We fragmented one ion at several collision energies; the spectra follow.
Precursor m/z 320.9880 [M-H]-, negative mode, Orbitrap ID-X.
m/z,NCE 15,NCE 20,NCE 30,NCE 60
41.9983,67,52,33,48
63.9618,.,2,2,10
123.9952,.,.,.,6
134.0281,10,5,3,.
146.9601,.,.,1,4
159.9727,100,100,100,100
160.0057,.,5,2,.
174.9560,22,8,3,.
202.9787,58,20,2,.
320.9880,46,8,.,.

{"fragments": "202.9787 C7H5Cl2N2O-, 159.9727 C6H4Cl2N-, 63.9618 O2S-, 41.9983 CNO-", "formula": "C11H12Cl2N2O3S", "name": "1-(3,4-dichlorophenyl)-3-(1,1-dioxidotetrahydrothiophen-3-yl)urea", "smiles": "O=C(Nc1ccc(Cl)c(Cl)c1)NC1CCS(=O)(=O)C1"}
